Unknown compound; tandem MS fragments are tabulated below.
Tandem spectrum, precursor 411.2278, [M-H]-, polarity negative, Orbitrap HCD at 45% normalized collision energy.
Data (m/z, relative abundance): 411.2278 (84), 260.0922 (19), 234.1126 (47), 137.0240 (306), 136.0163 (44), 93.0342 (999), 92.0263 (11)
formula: C24H32N2O4
rdbe: 10
groups: carboxylic acid, urea, benzene ring
smiles: O=C(NC1CCC(Oc2ccc(C(=O)O)cc2)CC1)NC12CC3CC(CC(C3)C1)C2
name: trans-AUCB
